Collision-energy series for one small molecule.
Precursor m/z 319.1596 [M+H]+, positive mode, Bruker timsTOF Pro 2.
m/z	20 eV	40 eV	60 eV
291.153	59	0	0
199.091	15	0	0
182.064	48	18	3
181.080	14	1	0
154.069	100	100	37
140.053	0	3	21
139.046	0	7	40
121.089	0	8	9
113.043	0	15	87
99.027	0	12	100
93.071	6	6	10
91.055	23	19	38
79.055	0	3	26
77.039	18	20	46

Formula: C16H22N4OS
Smiles: C#CCCC1(CCNC(=O)Cc2nc(C(C)C)c(C)s2)N=N1
